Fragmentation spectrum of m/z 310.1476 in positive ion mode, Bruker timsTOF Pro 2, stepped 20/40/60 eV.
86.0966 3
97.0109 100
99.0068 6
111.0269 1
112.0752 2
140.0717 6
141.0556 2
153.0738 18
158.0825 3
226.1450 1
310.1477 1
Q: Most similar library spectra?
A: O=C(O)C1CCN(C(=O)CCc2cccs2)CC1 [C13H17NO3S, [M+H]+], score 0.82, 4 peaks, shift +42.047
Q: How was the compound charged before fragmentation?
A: [M+H]+
Q: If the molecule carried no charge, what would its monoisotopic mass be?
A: 309.1399
Q: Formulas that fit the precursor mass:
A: C16H23NO3S (+1.5 ppm), C11H18F3N5O2 (-3.0 ppm), C17H16FN5 (+4.4 ppm), C9H17F6N5 (+4.9 ppm), C15H26Cl2FN (-7.5 ppm); 26 CHNOPSFCl formulas within 10 ppm
Q: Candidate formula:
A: C16H23NO3S
Q: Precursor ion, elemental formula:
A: C16H24NO3S+
Q: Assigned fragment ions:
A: 158.0825 C7H12NO3+; 153.0738 C9H13S+; 140.0717 C7H10NO2+; 97.0109 C5H5S+; 86.0966 C5H12N+
Q: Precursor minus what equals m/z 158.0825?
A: C9H12S
Q: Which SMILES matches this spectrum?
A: CC(C)CC(NC(=O)C1CCC(C(=O)O)C1)c1cccs1
